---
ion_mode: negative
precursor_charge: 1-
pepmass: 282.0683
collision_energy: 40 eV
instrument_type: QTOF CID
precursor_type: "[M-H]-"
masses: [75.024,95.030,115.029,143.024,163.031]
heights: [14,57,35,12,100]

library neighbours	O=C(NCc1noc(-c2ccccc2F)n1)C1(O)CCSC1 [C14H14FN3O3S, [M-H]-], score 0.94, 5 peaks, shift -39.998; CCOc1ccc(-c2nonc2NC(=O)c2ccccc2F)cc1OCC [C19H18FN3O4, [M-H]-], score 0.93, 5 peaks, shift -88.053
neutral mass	283.0757
formula	C15H10FN3O2
smiles	O=C(Nc1nonc1-c1ccccc1)c1ccccc1F
